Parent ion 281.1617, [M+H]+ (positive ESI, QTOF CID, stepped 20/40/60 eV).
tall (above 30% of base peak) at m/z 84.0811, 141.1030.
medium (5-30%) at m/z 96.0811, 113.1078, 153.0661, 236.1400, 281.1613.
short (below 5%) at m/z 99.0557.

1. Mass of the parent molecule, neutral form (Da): 280.1535
2. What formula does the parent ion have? C13H21N4O3+
3. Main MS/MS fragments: 236.1400 C12H18N3O2+; 141.1030 C7H13N2O+; 84.0811 C5H10N+
4. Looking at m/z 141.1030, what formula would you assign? C7H13N2O+
5. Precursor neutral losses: CH3NO (formamide (or NH3 + CO)) to 236.1400
6. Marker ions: 84.0811 = tetrahydropyridinium (piperidine type)
7. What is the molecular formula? C13H20N4O3
8. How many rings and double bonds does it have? 6
9. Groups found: amide, tertiary amine, piperidine
10. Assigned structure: Cc1cc(NC(=O)CCN2CCCCC2C(N)=O)no1
